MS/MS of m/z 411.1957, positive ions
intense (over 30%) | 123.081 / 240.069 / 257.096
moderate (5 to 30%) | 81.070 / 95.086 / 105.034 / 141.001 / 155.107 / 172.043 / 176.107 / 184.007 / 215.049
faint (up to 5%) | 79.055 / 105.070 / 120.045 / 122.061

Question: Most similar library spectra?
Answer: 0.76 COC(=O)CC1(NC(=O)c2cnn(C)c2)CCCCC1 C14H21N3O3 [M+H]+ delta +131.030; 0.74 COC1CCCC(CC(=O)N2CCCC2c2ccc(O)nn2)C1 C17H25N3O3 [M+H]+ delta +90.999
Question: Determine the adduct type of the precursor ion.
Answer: [M+H]+
Question: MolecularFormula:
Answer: C20H30N2O5S
Question: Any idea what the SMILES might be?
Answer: COC(=O)CC1(NC(=O)c2ccc(S(=O)(=O)N(C)C(C)C)cc2)CCCCC1
Question: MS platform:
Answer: Bruker timsTOF Pro 2
Question: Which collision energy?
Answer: 40 eV
Question: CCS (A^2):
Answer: 203.7
